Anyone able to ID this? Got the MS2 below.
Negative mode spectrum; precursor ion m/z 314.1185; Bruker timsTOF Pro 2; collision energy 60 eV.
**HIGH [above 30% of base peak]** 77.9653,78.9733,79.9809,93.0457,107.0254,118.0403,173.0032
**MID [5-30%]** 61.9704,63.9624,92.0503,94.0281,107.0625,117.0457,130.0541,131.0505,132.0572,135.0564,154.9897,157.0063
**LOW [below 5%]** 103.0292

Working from [M-H]-: M = 314.1185 + 1.0073 = 315.1258 Da.
For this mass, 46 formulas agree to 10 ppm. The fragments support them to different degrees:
C12H19FN5O2P -0.8 ppm, 89%
C13H19ClFN5O -1.4 ppm, 86%
C13H21N3O4S +1.6 ppm, 93%
C12H23ClFNO5 +2.8 ppm, 84%
C12H26ClNO4S -4.2 ppm, 92%
Since C13H21N3O4S explains more fragment intensity than any rival, it was chosen (+1.6 ppm, RDBE 5).
Taking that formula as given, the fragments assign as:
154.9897 C5H3N2O2S-, loss of C8H17NO2
135.0564 C7H7N2O-, loss of C6H13NO3S
117.0457 C7H5N2-, loss of C6H15NO4S
93.0457 C5H5N2-, loss of C8H15NO4S
79.9809 H2NO2S-, loss of C13H18N2O2
78.9733 HNO2S-, loss of C13H19N2O2
77.9653 NO2S-, loss of C13H20N2O2
63.9624 O2S-, loss of C13H20N3O2
61.9704 NOS-, loss of C13H20N2O3
Fragment-to-structure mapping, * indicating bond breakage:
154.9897 *c1ncccc1S(N)(=O)=O
79.9809 *S(N)(=O)=O
78.9733 *S(N)(=O)=O
77.9653 *S(N)(=O)=O
This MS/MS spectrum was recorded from CC(C)OCC1CN(c2ncccc2S(N)(=O)=O)CCO1, which has the formula C13H21N3O4S.
